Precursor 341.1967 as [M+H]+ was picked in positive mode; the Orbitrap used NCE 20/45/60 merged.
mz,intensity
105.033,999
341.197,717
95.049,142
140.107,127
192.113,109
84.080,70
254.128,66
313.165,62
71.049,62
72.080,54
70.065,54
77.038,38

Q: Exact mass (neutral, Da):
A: 340.1899
Q: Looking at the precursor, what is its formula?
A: C19H25N4O2+
Q: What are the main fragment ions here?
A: 192.113 C10H14N3O+, 140.107 C8H14NO+, 105.033 C7H5O+, 95.049 C6H7O+, 84.080 C5H10N+
Q: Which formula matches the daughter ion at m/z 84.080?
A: C5H10N+
Q: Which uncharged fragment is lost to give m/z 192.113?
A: C9H11NO
Q: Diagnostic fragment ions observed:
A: 105.033 = benzoyl; 84.080 = tetrahydropyridinium (piperidine type); 77.038 = phenyl
Q: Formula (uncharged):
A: C19H24N4O2
Q: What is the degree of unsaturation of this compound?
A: 10
Q: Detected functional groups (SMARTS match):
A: amide, tertiary amine, benzene ring, piperidine, pyrazole
Q: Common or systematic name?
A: N-{3-[1-(oxolan-3-yl)piperidin-3-yl]-1H-pyrazol-4-yl}benzamide
Q: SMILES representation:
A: O=C(Nc1cn[nH]c1C1CCCN(C2CCOC2)C1)c1ccccc1
